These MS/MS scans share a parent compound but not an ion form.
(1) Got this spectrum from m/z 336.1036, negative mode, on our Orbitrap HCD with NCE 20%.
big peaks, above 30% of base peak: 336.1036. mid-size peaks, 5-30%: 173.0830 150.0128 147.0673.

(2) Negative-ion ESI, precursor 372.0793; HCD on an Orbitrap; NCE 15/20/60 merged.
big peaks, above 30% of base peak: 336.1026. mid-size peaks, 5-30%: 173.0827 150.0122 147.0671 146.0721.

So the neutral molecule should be 337.1109 from 336.1036 as [M-H]-, 337.1099 from 372.0793 as [M+Cl]-.
1. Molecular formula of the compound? C16H15N7S
2. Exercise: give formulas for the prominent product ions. from the [M-H]- precursor, 173.0830 C9H9N4-; 150.0128 C6H4N3S-; 147.0673 C7H7N4-
3. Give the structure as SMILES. Cc1cc(NC2CN(c3ncnc4ccsc34)C2)n2nccc2n1
